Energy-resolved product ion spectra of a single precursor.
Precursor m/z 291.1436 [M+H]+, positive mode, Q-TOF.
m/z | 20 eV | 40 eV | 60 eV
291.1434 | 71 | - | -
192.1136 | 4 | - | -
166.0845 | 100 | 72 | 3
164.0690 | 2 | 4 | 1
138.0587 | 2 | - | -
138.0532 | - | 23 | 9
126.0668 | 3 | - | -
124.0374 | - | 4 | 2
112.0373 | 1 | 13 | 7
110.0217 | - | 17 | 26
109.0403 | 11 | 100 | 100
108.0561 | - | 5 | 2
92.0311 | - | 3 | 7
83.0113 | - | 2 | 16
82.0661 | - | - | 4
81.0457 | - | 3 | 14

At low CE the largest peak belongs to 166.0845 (C7H11F3N+); by high CE, 109.0403 (C5H5N2O+) is largest.
Major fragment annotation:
166.0845 C7H11F3N+; 138.0532 C5H7F3N+; 112.0373 C3H5F3N+; 110.0217 C3H3F3N+; 109.0403 C5H5N2O+; 83.0113 C2H2F3+
Formula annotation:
C12H17F3N4O
SMILES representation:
Cn1cnc(C(=O)NC2CCN(CC(F)(F)F)CC2)c1
